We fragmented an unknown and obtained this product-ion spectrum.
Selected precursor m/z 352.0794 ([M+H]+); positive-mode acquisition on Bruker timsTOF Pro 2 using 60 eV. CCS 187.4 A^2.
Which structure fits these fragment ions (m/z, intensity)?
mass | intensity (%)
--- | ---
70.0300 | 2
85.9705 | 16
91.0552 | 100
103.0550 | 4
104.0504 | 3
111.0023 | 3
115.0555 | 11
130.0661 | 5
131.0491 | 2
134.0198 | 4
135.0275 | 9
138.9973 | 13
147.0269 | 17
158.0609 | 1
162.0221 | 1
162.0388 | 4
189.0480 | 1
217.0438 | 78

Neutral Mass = 351.0711
Precursor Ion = C15H18N3O3S2+
Fragments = 217.0438 C11H9N2OS+, 91.0552 C7H7+, 85.9705 C2NOS+
Diagnostic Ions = 91.0552 = benzyl/tropylium
Formula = C15H17N3O3S2
Rdbe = 9
Groups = urea, benzene ring, thiazole
Smiles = O=C(Nc1ncc(Cc2ccccc2)s1)N1CCS(=O)(=O)CC1
Name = N-(5-benzyl-1,3-thiazol-2-yl)-1,1-dioxo-1lambda6-thiomorpholine-4-carboxamide
